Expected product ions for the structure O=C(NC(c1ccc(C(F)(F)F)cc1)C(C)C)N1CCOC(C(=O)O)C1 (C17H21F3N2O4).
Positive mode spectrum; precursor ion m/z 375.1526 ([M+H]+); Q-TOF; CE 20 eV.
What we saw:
strong (>30%): 132.0662 375.1533
medium (5-30%): 86.0610 201.0891 329.1472
weak (<5%): 159.0428 175.0719
CCS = 182.9
